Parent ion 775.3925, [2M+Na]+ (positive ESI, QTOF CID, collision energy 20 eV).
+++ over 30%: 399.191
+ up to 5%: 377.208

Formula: C21H24N6O
Precursor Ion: C42H48N12NaO2+
